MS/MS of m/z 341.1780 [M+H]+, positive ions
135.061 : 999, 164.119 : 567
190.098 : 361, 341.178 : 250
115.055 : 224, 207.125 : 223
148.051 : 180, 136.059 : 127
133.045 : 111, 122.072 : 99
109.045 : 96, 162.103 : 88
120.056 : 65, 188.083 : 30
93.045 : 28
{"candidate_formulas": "C11H23ClF2N8 (+1.5 ppm), C19H21FN4O (+2.3 ppm), C18H26ClFN2O (-3.1 ppm), C12H18F2N10 (+6.8 ppm), C16H31ClFO2P (-7.9 ppm); 42 CHNOPSFCl formulas within 10 ppm", "formula": "C19H21FN4O", "diagnostic_ions": "109.045 = fluorobenzyl", "smiles": "O=C(Nc1cccnc1N1CCCC1)NC1CCc2cc(F)ccc21", "instrument": "Bruker timsTOF Pro 2", "collision_energy": "stepped 20/40/60 eV", "ccs": "183.6"}
